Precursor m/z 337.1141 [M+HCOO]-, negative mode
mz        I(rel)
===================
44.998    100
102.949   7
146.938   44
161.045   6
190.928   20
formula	C12H20O8
precursor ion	C13H21O10-
instrument	Orbitrap ID-X
collision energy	NCE 20
